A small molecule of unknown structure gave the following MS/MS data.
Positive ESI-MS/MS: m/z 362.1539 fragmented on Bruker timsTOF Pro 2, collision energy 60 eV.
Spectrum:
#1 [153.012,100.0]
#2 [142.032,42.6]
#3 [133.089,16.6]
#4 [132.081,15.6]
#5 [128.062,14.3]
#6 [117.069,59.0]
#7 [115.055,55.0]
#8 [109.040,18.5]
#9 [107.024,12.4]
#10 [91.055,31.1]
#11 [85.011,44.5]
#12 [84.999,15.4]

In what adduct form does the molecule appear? [M+H]+
Looking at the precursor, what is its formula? C18H24N3O3S+
Q: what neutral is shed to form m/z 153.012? C12H19NO2
Elemental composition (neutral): C18H23N3O3S
Unsaturation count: 9
Substance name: N-{[2-(methoxymethyl)-1,3-thiazol-4-yl]methyl}-2-methyl-2-phenylmorpholine-4-carboxamide
Please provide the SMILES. COCc1nc(CNC(=O)N2CCOC(C)(c3ccccc3)C2)cs1
